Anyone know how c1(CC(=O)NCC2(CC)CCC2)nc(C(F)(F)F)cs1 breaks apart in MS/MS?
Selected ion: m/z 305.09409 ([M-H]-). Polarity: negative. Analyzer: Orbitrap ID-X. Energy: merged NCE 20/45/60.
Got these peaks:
MZ	int	Annotation
70.99556	0.18
105.97518	0.07	C5NS-
125.98141	0.05	C5HFNS-
145.98752	0.26	C5H2F2NS-
165.99366	1.00	C5H3F3NS-
305.09348	0.82	C13H16F3N2OS-
